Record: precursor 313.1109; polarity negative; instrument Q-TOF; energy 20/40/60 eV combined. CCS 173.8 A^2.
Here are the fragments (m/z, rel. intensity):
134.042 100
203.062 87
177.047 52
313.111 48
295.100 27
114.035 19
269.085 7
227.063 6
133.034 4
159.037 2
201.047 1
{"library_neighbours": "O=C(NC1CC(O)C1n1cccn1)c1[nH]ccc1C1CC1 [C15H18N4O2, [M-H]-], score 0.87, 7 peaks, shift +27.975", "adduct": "[M-H]-", "candidate_formulas": "C16H15FN4O2 (+0.9 ppm), C9H15FN10S (-1.3 ppm), C8H22N6O3S2 (-4.2 ppm), C9H12F2N10O (+5.8 ppm); 46 CHNOPSFCl formulas within 10 ppm", "formula": "C16H15FN4O2", "precursor_ion": "C16H14FN4O2-", "smiles": "O=C(NC1CC(O)C1n1cccn1)c1cc2c(F)cccc2[nH]1"}
